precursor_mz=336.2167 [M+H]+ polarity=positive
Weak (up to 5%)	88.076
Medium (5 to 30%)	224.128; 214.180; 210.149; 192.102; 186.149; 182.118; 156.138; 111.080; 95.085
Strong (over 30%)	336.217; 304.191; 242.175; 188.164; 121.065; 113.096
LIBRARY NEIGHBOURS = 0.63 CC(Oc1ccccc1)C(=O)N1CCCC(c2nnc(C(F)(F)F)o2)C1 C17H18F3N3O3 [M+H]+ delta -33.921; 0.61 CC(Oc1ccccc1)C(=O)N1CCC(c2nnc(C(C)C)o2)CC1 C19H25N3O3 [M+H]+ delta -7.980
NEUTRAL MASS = 335.2097
FORMULA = C19H29NO4
PRECURSOR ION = C19H30NO4+
FRAGMENTS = 304.191 C18H26NO3+, 242.175 C13H24NO3+, 188.164 C10H22NO2+
NEUTRAL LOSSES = CH4O (methanol) to 304.191
RDBE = 6
GROUPS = amide, methoxy, benzene ring
SMILES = c1ccccc1OC(C)C(=O)N(CCOC)CC1(C)CCOCC1
INSTRUMENT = Orbitrap ID-X
COLLISION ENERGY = 20% (normalized)
